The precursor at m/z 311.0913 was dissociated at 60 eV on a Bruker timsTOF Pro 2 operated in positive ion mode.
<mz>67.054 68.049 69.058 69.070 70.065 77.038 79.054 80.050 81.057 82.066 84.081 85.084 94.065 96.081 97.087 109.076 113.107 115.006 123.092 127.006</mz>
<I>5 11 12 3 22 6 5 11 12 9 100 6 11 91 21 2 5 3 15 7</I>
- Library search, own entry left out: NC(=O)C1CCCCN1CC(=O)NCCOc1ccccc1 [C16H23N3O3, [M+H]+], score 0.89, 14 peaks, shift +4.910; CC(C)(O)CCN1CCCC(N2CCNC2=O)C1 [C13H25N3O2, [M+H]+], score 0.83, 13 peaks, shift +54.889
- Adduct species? [M+H]+
- Possible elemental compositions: C8H12F2N6O5 (+1.0 ppm), C13H15ClN4O3 (+2.4 ppm), C22H14S (+7.7 ppm), C9H16F5N2O2P (-9.5 ppm); 64 CHNOPSFCl formulas within 10 ppm
- Anyone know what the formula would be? C13H15ClN4O3
- State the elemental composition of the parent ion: C13H16ClN4O3+
- Top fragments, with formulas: 123.092 C7H11N2+, 96.081 C6H10N+, 84.081 C5H10N+, 70.065 C4H8N+, 69.058 C4H7N+
- Structure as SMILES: NC1CCCCN(Cc2nc(-c3ccc(Cl)o3)no2)C1=O
